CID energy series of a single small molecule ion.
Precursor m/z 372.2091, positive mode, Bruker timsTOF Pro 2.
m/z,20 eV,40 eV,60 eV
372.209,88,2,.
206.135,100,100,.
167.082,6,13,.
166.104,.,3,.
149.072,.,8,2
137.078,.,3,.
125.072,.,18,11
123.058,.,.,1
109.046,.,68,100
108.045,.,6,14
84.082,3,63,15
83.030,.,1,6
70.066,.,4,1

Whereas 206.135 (C13H17FN+) is the most intense fragment under gentle conditions, 109.046 (C7H6F+) prevails under harsh ones.
{"adduct": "[M+H]+", "formula": "C21H26FN3O2", "smiles": "CC(=O)NCc1cc(OC2CCN(CCCc3cccc(F)c3)C2)ccn1"}
